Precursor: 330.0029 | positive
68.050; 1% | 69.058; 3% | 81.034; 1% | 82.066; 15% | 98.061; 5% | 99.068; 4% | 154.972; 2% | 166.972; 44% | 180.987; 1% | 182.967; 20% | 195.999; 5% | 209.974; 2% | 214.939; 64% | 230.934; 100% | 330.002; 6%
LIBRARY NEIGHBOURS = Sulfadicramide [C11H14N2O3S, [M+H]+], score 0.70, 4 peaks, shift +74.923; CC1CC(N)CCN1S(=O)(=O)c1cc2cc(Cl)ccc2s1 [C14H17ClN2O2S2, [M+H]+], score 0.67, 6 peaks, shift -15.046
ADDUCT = [M+H]+
CANDIDATE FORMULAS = C13H12ClNO3S2 (+2.8 ppm), C12H9Cl2N3O4 (-4.2 ppm), C9H10F2NO6PS (+6.6 ppm); 86 CHNOPSFCl formulas within 10 ppm
FORMULA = C13H12ClNO3S2
FRAGMENTS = 230.934 C8H4ClO2S2+, 214.939 C8H4ClOS2+, 166.972 C8H4ClS+, 98.061 C5H8NO+, 82.066 C5H8N+
SMILES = O=S(=O)(NC1C2COCC21)c1sc2ccccc2c1Cl
INSTRUMENT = Bruker timsTOF Pro 2
COLLISION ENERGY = 20 eV
CCS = 185.3
